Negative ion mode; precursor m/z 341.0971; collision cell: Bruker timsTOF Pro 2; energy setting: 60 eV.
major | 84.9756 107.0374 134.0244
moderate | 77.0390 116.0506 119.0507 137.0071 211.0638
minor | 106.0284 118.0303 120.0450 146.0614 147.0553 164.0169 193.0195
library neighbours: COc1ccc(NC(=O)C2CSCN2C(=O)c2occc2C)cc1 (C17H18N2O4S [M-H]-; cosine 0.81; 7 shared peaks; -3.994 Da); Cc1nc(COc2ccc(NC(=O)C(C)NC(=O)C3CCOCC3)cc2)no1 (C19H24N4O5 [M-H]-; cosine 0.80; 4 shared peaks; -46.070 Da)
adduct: [M-H]-
formula: C18H18N2O3S
fragments: 134.0244 C7H4NO2-, 107.0374 C6H5NO-, 84.9756 C3HOS-
smiles: COc1ccc(NC(=O)C2CSCN2C(=O)c2ccccc2)cc1
name: (4R)-3-benzoyl-N-(4-methoxyphenyl)-1,3-thiazolidine-4-carboxamide
